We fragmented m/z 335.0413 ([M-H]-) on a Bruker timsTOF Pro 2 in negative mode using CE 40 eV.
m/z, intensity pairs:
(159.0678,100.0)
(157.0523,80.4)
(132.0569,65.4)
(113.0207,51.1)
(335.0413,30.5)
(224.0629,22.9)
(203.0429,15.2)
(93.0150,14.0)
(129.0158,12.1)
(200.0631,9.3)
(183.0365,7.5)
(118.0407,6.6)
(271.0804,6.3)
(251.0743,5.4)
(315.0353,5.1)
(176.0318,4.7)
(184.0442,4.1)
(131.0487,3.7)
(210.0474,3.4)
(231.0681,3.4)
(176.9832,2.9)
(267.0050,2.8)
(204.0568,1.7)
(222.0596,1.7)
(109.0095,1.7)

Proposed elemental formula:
C14H10F2N4O2S
Can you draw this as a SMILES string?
O=S(=O)(Nc1cccnc1-n1cccn1)c1cc(F)ccc1F
So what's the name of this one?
2,5-difluoro-N-[2-(1H-pyrazol-1-yl)pyridin-3-yl]benzene-1-sulfonamide
